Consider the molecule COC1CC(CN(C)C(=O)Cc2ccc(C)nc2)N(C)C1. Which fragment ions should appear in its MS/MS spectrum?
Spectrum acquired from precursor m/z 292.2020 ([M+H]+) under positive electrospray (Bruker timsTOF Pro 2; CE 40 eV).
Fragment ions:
abundant: m/z 96.082 [C6H10N+] / 128.108 [C7H14NO+] / 134.061 [C8H8NO+]
less abundant: m/z 94.066 [C6H8N+] / 106.066 [C7H8N+]
low abundance: m/z 77.040 [C6H5+] / 79.055 [C6H7+] / 80.051 [C5H6N+] / 81.058 [C5H7N+] / 82.066 [C5H8N+] / 165.103 [C9H13N2O+]
CCS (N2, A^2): 168.4
